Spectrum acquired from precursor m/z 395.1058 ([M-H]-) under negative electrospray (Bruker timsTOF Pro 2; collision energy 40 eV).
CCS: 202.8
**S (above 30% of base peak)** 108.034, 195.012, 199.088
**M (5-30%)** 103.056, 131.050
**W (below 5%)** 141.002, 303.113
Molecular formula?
C21H20N2O4S
Putative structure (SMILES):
CCS(=O)(=O)c1ccccc1C(=O)Nc1ccc(Oc2ccc(C)cc2)nc1
Any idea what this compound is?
2-(ethanesulfonyl)-N-[6-(4-methylphenoxy)pyridin-3-yl]benzamide
